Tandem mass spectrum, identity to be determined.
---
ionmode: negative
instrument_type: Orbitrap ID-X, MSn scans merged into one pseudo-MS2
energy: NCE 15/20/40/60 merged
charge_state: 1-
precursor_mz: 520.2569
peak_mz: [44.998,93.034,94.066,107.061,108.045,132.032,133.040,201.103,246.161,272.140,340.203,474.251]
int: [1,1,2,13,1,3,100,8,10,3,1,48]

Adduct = [M+HCOO]-
Fragments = 474.251 C27H32N5O3-; 246.161 C14H20N3O-; 201.103 C12H13N2O-; 133.040 C7H5N2O-; 107.061 C6H7N2-
Neutral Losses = CH2O2 (formic acid from the adduct) to 474.251
Formula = C27H33N5O3
Rdbe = 14
Smiles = O=C(CN1CCCCCC1)Nc1cccc(NC(=O)C2CCN(c3nc4ccccc4o3)CC2)c1
